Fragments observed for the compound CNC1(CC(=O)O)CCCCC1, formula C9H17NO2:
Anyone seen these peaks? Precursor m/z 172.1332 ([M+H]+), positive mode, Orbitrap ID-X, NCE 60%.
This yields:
tall [> 30 %]: 81.070 [C6H9+], 79.054 [C6H7+], 67.054 [C5H7+]
medium [5–30 %]: 95.085 [C7H11+], 55.054 [C4H7+], 93.070 [C7H9+], 53.038 [C4H5+]
short [≤ 5 %]: 95.049 [C6H7O+], 112.112 [C7H14N+], 105.070 [C8H9+], 41.038 [C3H5+], 65.038 [C5H5+]
